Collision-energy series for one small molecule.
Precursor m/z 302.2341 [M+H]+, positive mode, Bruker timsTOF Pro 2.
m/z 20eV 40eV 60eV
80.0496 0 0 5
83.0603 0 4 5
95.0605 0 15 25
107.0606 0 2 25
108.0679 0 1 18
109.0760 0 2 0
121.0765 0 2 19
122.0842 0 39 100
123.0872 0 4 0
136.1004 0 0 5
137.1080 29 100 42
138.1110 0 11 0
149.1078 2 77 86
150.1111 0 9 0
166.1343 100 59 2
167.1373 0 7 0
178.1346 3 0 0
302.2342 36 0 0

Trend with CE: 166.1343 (C9H16N3+) dominant early, 122.0842 (C7H10N2+) dominant late.
Fragments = 166.1343 C9H16N3+; 149.1078 C9H13N2+; 137.1080 C8H13N2+; 122.0842 C7H10N2+; 121.0765 C7H9N2+; 108.0679 C6H8N2+; 107.0606 C6H7N2+; 95.0605 C5H7N2+
Formula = C17H27N5
Smiles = CC(C)(C)c1n[nH]cc1CNCCc1cn2c(n1)CCCC2
